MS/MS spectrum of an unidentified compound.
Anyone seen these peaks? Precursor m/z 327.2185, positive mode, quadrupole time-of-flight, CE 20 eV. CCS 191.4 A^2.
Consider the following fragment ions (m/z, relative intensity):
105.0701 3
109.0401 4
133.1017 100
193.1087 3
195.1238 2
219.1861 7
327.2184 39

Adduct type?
[M+H]+
Q: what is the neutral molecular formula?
C19H26N4O
Compound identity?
1-(5-methyl-1H-pyrazole-4-carbonyl)-4-{[4-(propan-2-yl)phenyl]methyl}piperazine
Structure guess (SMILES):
Cc1[nH]ncc1C(=O)N1CCN(Cc2ccc(C(C)C)cc2)CC1
